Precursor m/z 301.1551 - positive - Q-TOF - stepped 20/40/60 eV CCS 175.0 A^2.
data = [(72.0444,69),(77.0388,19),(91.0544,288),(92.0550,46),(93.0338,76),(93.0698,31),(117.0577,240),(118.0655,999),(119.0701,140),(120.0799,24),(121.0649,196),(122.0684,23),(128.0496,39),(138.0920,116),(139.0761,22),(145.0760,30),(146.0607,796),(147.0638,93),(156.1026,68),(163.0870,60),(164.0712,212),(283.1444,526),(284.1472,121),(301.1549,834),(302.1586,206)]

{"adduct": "[M+H]+", "precursor_ion": "C17H21N2O3+", "fragments": "283.1444 C17H19N2O2+, 146.0607 C9H8NO+, 118.0655 C8H8N+, 117.0577 C8H7N+, 91.0544 C7H7+", "formula": "C17H20N2O3", "groups": "carboxylic acid; amide; pyridine", "smiles": "O=C(NC1C2CCC(C2)C1C(=O)O)C1CC1c1cccnc1"}
